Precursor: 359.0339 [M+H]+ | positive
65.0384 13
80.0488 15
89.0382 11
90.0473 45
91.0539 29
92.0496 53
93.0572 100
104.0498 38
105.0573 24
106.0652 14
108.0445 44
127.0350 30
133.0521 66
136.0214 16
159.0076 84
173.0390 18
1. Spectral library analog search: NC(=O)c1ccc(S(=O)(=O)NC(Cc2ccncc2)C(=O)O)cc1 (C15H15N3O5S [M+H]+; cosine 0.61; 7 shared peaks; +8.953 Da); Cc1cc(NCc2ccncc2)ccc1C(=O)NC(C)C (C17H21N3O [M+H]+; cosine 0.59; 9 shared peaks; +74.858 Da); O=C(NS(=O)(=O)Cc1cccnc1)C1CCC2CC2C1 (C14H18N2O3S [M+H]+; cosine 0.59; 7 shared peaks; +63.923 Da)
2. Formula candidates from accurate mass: C14H12F2N2O3S2 (+2.5 ppm), C14H7FN6O3S (-5.1 ppm), C18H8F2O6 (-6.3 ppm), C14H5ClF2N8 (-7.7 ppm), C11H14ClF2N2O5P (-8.6 ppm); 171 CHNOPSFCl formulas within 10 ppm
3. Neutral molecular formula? C14H12F2N2O3S2
4. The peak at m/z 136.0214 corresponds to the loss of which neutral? C7H7F2NO3S
5. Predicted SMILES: NS(=O)(=O)c1ccc(NC(=O)CSc2ccc(F)cc2F)cc1
6. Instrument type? Bruker timsTOF Pro 2
7. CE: 60 eV
8. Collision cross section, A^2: 183.6
